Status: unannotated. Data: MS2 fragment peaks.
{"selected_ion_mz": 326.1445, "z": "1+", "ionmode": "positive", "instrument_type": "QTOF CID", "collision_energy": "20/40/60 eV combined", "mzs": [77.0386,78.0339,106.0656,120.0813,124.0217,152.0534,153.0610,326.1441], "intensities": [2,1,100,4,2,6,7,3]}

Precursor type [M+H]+; M(neutral) = 326.1445 - 1.0073 = 325.1372 Da.
Accurate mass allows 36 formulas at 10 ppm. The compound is C17H19N5S (+3.4 ppm, 11 rings plus double bonds).
Explained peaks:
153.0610 C8H11NS+, loss of C9H9N4
152.0534 C8H10NS+, loss of C9H10N4
120.0813 C8H10N+, loss of C9H10N4S
106.0656 C7H8N+, loss of C10H12N4S
For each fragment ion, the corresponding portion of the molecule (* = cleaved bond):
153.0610 *SCCCc1ccncc1
152.0534 *SCCCc1ccncc1
120.0813 *CCCc1ccncc1
106.0656 *CCc1ccncc1
The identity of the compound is n1nnn(-c2ccc(C)c(C)c2)c1SCCCc1ccncc1, formula C17H19N5S.
